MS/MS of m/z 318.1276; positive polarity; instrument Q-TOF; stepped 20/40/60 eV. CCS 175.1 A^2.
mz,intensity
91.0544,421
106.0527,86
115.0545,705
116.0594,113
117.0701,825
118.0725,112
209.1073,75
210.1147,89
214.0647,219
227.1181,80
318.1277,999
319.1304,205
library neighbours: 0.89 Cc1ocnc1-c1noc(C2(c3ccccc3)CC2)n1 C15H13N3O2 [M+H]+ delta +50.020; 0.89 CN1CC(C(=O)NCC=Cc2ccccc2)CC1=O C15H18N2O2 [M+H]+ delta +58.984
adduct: [M+H]+
formula: C16H19N3O2S
fragments: 214.0647 C8H12N3O2S+; 210.1147 C14H14N2+; 117.0701 C9H9+; 115.0545 C9H7+; 91.0544 C7H7+
diagnostic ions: 91.0544 = benzyl/tropylium
smiles: CN(C)S(=O)(=O)c1ccc(NCC2Cc3ccccc32)nc1
